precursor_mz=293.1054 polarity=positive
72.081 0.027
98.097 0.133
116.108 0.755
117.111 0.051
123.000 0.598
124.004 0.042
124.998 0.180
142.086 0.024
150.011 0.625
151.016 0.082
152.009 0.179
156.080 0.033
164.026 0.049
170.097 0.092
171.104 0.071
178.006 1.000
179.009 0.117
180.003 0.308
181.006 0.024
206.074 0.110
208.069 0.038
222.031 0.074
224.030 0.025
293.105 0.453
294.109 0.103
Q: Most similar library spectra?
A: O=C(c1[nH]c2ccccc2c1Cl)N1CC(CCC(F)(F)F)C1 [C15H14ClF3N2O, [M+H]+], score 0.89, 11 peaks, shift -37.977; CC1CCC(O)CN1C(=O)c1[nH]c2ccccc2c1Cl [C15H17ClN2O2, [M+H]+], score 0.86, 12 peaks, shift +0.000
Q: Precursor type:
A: [M+H]+
Q: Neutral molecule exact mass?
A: 292.0979
Q: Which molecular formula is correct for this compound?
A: C15H17ClN2O2
Q: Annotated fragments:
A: 222.031 C11H9ClNO2+; 178.006 C9H5ClNO+; 150.011 C8H5ClN+; 116.108 C6H14NO+; 98.097 C6H12N+
Q: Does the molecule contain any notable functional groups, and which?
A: amide, benzene ring, indole, morpholine, aryl chloride
Q: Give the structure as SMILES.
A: CC1(C)CN(C(=O)c2[nH]c3ccccc3c2Cl)CCO1
Q: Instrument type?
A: Bruker timsTOF Pro 2
Q: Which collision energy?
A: stepped 20/40/60 eV
Q: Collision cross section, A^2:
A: 164.2
